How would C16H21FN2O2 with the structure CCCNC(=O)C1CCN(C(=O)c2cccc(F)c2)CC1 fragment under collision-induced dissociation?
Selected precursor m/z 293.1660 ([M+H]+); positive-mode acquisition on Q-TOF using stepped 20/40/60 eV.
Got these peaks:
peak_mz, abundance, Annotation
74.0154, 42, C6H2+
75.0231, 96, C6H3+
95.0295, 752, C6H4F+
110.0967, 56, C7H12N+
123.0244, 999, C7H4FO+
152.0507, 21, C8H7FNO+
153.1388, 22, C9H17N2+
206.0981, 287, C12H13FNO+
234.0934, 162, C13H13FNO2+
293.1667, 439, C16H22FN2O2+
Collision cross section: 169.7
